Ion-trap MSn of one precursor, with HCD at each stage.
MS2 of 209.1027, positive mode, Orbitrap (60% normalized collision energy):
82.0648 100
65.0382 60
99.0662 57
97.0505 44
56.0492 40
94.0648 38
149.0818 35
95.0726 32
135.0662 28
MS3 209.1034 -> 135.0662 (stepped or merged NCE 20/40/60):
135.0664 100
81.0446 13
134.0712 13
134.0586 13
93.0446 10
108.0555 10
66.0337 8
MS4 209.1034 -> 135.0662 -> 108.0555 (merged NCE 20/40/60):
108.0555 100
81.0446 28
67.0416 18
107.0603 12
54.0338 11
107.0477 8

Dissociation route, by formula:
C9H13N4O2+ -(C3H6O2)-> C6H7N4+ -(CHN)-> C5H6N3+
1. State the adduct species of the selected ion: [M+H]+
2. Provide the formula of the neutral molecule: C9H12N4O2
3. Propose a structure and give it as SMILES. CC1C(C(=O)O)=C(C)N(C)c2ncnn21
